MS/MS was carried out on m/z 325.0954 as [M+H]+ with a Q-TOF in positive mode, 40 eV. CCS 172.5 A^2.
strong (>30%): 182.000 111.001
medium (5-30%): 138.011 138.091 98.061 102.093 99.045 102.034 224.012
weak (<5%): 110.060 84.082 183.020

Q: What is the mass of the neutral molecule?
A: 324.0877
Q: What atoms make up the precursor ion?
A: C15H18ClN2O4+
Q: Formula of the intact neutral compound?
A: C15H17ClN2O4
Q: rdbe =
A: 8
Q: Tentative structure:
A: O=C(CCn1c(=O)oc2cc(Cl)ccc21)N(CCO)C1CC1
